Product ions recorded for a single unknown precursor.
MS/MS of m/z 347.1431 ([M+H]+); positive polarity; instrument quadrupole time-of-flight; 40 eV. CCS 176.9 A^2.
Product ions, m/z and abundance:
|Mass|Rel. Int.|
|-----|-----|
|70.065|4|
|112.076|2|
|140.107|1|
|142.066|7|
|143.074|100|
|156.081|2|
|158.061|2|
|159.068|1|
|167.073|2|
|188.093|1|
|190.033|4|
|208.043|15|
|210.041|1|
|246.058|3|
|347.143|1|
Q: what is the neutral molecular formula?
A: C18H22N2O3S
Q: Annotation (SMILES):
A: Cc1ccc(S(=O)(=O)N(CC2CCOC2)C2CC2)c2cccnc12
